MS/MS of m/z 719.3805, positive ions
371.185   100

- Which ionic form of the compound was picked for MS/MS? [2M+Na]+
- Exact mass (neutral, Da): 348.1950
- Top-ranked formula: C21H24N4O
- Which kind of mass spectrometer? Bruker timsTOF Pro 2
- Which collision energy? 40 eV
- Collision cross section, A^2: 266.4
